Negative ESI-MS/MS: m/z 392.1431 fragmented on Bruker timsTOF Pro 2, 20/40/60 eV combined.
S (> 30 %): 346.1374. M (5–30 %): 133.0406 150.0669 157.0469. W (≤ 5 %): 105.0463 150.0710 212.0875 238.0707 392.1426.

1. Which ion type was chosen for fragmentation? [M+HCOO]-
2. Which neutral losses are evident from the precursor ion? CH2O2 (formic acid from the adduct) to 346.1374
3. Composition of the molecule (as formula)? C18H19F2N3O2
4. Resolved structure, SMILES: O=C(NCc1ccncc1)NC1CCCc2cc(OC(F)F)ccc21
